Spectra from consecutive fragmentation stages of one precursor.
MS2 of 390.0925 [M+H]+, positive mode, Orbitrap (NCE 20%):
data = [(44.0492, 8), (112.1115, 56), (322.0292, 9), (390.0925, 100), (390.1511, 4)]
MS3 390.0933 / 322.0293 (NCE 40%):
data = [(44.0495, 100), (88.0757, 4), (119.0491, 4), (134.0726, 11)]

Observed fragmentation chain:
C16H25INO2+, minus C5H8 gives C11H17INO2+
{"formula": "C16H24INO2", "smiles": "Cc1ccc(OCCOCCNC2CCCC2)c(I)c1"}
